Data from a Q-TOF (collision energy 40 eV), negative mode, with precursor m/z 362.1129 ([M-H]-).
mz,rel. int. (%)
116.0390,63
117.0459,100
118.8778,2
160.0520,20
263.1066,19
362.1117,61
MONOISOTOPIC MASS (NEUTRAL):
363.1195
Anyone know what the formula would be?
C18H16F3N3O2
Annotate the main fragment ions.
160.0520 C8H6N3O-; 117.0459 C7H5N2-
Does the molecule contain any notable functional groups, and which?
amide; benzene ring; imidazole; trifluoromethyl
Enter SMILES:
c1(COCC(F)(F)F)ccc(CNC(=O)c2ccc3[nH]cnc3c2)cc1
